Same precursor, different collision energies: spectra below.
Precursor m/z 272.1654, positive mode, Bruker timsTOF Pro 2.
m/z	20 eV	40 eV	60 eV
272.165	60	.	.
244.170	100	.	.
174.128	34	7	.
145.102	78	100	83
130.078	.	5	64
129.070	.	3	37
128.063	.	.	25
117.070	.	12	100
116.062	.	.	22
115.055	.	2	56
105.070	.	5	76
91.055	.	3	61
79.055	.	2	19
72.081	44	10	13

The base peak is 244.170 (C16H22NO+) when the collision energy is low and 117.070 (C9H9+) when it is high.
What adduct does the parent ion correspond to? [M+H-NH3]+
Fragment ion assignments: 244.170 C16H22NO+, 174.128 C12H16N+, 145.102 C11H13+, 130.078 C10H10+, 129.070 C10H9+, 128.063 C10H8+, 117.070 C9H9+, 116.062 C9H8+
Empirical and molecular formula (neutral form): C17H24N2O2
Any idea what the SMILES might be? CC(C)(CNC(=O)Cc1ccc2c(c1)CCCC2)C(N)=O
